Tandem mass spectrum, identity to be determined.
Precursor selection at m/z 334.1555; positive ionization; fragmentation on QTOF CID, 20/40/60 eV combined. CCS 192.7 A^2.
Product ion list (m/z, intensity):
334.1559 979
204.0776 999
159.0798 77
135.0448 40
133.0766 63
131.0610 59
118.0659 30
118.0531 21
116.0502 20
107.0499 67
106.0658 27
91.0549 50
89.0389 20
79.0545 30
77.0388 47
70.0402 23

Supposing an [M+H]+ ion, M works out to 334.1555 - 1.0073 = 333.1482 Da.
Formula: C20H19N3O2, +1.5 ppm, RDBE 13 (one of 46 candidates at 10 ppm).
Fragment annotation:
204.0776 C10H10N3O2+, loss of C10H10
159.0798 C11H11O+, loss of C9H9N3O
135.0448 C8H7O2+, loss of C12H13N3
107.0499 C7H7O+, loss of C13H13N3O
91.0549 C7H7+, loss of C13H13N3O2; benzyl/tropylium
77.0388 C6H5+, loss of C14H15N3O2; phenyl
Portions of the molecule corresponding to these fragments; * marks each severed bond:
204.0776 *OC(=O)c1ccc(-n2cncn2)c(C)c1
135.0448 *OC(=O)c1ccc(*)c(C)c1
91.0549 *Cc1ccccc1
77.0388 *c1ccccc1
Record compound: 1-benzylcyclopropyl 3-methyl-4-(1H-1,2,4-triazol-1-yl)benzoate [C20H19N3O2] Cc1cc(C(=O)OC2(Cc3ccccc3)CC2)ccc1-n1cncn1
